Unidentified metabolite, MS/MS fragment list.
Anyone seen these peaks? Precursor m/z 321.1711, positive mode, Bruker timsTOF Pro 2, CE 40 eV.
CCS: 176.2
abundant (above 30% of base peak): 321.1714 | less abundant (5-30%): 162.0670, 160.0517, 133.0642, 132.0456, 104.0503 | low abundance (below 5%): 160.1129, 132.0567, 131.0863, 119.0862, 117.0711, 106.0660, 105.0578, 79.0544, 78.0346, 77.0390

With [M+H]+ as the ion type, we get M = 321.1711 - 1.0073 = 320.1638.
How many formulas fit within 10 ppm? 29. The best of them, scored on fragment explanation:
C19H20N4O +0.4 ppm, 100%
C11H22ClFN8 -0.5 ppm, 79%
C16H21FN4O2 -3.2 ppm, 100%
C14H20F4N4 +4.4 ppm, 73%
Result: C19H20N4O (+0.4 ppm, RDBE 12). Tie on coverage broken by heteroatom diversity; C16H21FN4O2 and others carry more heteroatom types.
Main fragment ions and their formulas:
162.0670 C8H8N3O+, loss of C11H13N
160.1129 C11H14N+, loss of C8H7N3O
160.0517 C8H6N3O+, loss of C11H15N
131.0863 C10H11+, loss of C9H10N4O
117.0711 C9H9+, loss of C10H12N4O
Here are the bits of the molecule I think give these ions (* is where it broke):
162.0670 *C(=O)c1ccc2nnn(C)c2c1
160.1129 *N1CCCc2ccccc2CC1
160.0517 *C(=O)c1ccc2nnn(C)c2c1
Annotation: c1c(C(=O)N2CCCc3ccccc3CC2)ccc2nnn(C)c12, C19H20N4O
